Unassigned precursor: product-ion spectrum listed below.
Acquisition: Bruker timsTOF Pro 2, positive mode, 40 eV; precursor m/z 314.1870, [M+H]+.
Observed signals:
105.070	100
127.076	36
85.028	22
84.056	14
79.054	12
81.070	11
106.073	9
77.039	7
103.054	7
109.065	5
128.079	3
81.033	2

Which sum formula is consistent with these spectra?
C18H23N3O2
Write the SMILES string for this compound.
CC(c1ccccc1)n1ccc(NC(=O)CCC2CCCO2)n1
What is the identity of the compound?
3-(oxolan-2-yl)-N-[1-(1-phenylethyl)-1H-pyrazol-3-yl]propanamide
